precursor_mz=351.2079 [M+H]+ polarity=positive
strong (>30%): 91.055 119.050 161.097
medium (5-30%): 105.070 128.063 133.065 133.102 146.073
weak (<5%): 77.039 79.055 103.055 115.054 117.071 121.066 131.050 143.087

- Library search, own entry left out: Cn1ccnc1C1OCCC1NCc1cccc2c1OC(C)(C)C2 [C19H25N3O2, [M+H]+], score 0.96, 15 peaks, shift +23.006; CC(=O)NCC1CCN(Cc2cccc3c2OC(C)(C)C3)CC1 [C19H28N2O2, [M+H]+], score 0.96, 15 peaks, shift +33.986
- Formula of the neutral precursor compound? C22H26N2O2
- Which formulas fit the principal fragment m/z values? 161.097 C11H13O+; 119.050 C8H7O+; 91.055 C7H7+
- Structure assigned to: 1-[3-({[(2,2-dimethyl-2,3-dihydro-1-benzofuran-7-yl)methyl]amino}methyl)phenyl]pyrrolidin-2-one
- Structure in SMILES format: CC1(C)Cc2cccc(CNCc3cccc(N4CCCC4=O)c3)c2O1
- Which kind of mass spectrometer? Bruker timsTOF Pro 2
- Energy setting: 60 eV
- CCS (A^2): 188.8
